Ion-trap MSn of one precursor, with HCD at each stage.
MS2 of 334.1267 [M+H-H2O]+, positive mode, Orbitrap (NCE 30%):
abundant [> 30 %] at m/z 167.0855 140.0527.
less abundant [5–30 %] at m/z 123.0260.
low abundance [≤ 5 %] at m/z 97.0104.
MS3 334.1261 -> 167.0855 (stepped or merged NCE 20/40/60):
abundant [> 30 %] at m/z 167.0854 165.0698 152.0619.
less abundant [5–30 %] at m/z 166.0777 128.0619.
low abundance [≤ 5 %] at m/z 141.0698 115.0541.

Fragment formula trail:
C21H20NOS+ -(C8H9NOS)-> C13H11+
Formula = C21H21NO2S
Smiles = Cc1ccsc1C(O)CNC(=O)C(c1ccccc1)c1ccccc1
